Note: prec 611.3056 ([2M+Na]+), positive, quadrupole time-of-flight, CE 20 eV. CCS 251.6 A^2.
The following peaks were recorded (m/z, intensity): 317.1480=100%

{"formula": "C15H22N2O4", "fragments": "317.1480 C15H22N2NaO4+"}
